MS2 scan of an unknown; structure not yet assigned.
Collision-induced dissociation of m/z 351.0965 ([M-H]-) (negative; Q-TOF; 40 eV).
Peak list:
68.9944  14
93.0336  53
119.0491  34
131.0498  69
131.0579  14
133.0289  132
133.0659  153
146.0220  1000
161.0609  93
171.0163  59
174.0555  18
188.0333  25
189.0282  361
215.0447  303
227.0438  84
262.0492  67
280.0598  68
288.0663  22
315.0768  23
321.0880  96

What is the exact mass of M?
352.1035
Precursor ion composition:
C17H14F3N2O3-
Key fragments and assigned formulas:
215.0447 C9H6F3N2O-; 189.0282 C7H4F3N2O-; 146.0220 C6H3F3N-
Anyone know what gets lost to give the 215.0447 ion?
C8H8O2
Identify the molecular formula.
C17H15F3N2O3
Write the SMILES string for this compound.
FC(F)(F)c1ccc(C(=O)NC2(CO)COc3ccccc3C2)cn1
Known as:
N-[3-(hydroxymethyl)-3,4-dihydro-2H-1-benzopyran-3-yl]-6-(trifluoromethyl)pyridine-3-carboxamide
